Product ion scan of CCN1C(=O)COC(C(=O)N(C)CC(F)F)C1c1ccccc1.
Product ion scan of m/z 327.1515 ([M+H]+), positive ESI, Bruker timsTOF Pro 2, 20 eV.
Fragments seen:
strong (>30%): 122.0416 232.0972 114.0553 327.1518
medium (5-30%): 134.0969 204.1025 86.0603 174.0923 158.0969 209.1094 269.1460 254.0991
weak (<5%): 242.0982 282.0933 224.0882 105.0702 159.0442 188.1081 179.1301
CCS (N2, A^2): 171.4
